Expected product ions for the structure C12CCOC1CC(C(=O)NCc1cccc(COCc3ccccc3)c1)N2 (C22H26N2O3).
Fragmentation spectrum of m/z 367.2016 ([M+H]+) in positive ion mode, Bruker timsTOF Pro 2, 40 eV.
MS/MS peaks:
202.1232 (11.1) (C13H16NO+)
120.0811 (5.4) (C8H10N+)
112.0762 (100.0) (C6H10NO+)
110.0606 (16.4) (C6H8NO+)
105.0703 (88.5) (C8H9+)
94.0654 (54.9) (C6H8N+)
91.0544 (21.1) (C7H7+)
79.0544 (4.3) (C6H7+)
Ion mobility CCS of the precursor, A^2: 181.7
